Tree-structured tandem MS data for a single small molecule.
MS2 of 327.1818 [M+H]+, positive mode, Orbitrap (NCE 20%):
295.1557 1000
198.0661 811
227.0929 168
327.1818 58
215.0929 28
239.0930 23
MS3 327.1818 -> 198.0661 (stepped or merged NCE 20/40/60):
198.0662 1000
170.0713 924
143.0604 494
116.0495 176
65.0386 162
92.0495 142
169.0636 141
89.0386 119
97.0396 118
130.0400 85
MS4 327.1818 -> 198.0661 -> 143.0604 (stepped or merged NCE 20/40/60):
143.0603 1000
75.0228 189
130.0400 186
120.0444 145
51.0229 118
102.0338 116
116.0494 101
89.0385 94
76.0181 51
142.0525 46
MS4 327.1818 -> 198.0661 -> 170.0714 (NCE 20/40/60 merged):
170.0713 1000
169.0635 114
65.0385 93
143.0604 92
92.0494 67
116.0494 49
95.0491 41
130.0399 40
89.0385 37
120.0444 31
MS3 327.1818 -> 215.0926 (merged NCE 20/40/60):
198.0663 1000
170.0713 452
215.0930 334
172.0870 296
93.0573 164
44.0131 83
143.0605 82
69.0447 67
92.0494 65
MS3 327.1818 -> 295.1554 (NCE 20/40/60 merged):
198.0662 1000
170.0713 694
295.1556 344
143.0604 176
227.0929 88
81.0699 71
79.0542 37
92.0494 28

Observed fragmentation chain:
C18H23N4O2+ -(C7H15NO)-> C11H8N3O+ -(C2HNO)-> C9H7N2+
C18H23N4O2+ -(C7H15NO)-> C11H8N3O+ -(CO)-> C10H8N3+
C18H23N4O2+ -(C7H12O)-> C11H11N4O+
C18H23N4O2+ -(CH4O)-> C17H19N4O+
Formula: C18H22N4O2
Smiles: COC1(C)CCN(C(=O)c2cccc(Nc3cnccn3)c2)CC1
